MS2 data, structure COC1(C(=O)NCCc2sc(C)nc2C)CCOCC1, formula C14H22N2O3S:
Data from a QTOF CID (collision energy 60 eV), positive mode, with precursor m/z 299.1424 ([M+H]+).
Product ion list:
65.039[0.28] | 70.995[0.11] | 82.065[0.04] | 84.002[0.05] | 85.011[0.05] | 85.065[0.03] | 86.018[0.08] | 97.011[0.11] | 99.027[0.58] | 101.022[0.04] | 112.022[0.04] | 126.038[0.61] | 127.045[0.96] | 129.042[0.05] | 140.053[1.00] | 142.051[0.04] | 183.059[0.04]
Collision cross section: 168.7
